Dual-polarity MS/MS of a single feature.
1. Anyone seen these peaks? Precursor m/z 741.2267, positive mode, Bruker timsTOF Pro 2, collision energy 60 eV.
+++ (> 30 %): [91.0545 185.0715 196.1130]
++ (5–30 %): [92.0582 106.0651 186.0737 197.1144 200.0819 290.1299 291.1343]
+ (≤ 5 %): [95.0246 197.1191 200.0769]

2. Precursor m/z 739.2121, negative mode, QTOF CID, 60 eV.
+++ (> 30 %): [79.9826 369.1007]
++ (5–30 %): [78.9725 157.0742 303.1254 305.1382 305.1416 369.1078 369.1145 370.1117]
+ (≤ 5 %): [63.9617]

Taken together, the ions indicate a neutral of 370.1097 from 741.2267 as [2M+H]+; 370.1097 from 739.2121 as [2M-H]-.
Q: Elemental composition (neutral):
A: C18H18N4O3S
Q: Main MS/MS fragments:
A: from the [2M+H]+ precursor, 290.1299 C18H16N3O+; 200.0819 C11H10N3O+; 185.0715 C11H9N2O+; 106.0651 C7H8N+; 91.0545 C7H7+
Q: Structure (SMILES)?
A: O=S(N)(=O)Cc1ccc(NC(=O)c2cnn(Cc3ccccc3)c2)cc1
